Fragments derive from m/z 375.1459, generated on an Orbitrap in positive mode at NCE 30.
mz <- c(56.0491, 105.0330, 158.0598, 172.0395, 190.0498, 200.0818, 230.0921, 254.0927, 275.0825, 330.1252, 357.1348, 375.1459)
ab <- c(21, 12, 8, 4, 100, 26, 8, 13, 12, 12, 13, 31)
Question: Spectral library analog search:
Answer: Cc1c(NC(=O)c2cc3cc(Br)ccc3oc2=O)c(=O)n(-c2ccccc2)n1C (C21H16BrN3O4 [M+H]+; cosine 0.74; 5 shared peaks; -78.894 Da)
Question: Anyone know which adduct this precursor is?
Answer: [M+H]+
Question: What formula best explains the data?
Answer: C21H18N4O3
Question: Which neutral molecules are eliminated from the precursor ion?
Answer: H2O (water) to 357.1348
Question: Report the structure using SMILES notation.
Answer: Cc1c(NC(=O)c2cc(-c3ccccc3)on2)c(=O)n(-c2ccccc2)n1C
Question: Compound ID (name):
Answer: N-(1,5-dimethyl-3-oxo-2-phenyl-2,3-dihydro-1H-pyrazol-4-yl)-5-phenyl-3-isoxazolecarboxamide
